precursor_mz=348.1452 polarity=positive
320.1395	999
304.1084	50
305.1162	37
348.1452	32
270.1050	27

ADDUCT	[M+H]+
CANDIDATE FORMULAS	C19H17N5O2 (-0.9 ppm), C14H17F4N5O (+2.9 ppm), C10H25N3O8S (+4.9 ppm); 34 CHNOPSFCl formulas within 5 ppm
FORMULA	C19H17N5O2
SMILES	COc1cc2ncc(-c3nnnn3-c3ccccc3)c(C)c2cc1OC
INSTRUMENT	Orbitrap ID-X
COLLISION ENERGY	NCE 20%
